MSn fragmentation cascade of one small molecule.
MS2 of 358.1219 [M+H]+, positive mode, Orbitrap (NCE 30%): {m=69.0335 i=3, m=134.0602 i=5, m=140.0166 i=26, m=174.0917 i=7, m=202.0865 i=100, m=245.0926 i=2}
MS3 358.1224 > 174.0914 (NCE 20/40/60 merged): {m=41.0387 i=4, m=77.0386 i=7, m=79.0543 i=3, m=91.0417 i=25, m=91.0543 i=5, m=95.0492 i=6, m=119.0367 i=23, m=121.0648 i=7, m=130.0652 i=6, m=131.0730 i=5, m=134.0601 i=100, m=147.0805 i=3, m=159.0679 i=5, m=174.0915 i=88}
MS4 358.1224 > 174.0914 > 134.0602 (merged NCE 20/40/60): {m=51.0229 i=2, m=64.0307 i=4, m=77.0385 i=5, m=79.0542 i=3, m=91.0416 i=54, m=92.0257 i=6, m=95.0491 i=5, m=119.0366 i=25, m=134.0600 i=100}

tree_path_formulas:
C18H20N3O3S+ -(C7H8N2O2S)-> C11H12NO+ -(C3H4)-> C8H8NO+
FORMULA: C18H19N3O3S
SMILES: COc1ccc(-c2nc(CCNC(=O)c3sc(C)nc3C)co2)cc1
